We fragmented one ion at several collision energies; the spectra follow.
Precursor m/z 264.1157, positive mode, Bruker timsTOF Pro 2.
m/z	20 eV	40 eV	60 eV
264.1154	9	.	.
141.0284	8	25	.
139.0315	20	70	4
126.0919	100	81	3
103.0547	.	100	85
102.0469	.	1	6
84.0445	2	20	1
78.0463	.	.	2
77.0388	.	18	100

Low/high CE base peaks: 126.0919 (C7H12NO+) / 77.0388 (C6H5+).
adduct	[M+H-NH3]+
fragments	139.0315 C8H8Cl+, 126.0919 C7H12NO+, 103.0547 C8H7+, 84.0445 C4H6NO+, 77.0388 C6H5+
formula	C15H21ClN2O
smiles	CC(c1ccccc1Cl)N(C(=O)CCCN)C1CC1
name	4-amino-N-[1-(2-chlorophenyl)ethyl]-N-cyclopropylbutanamide
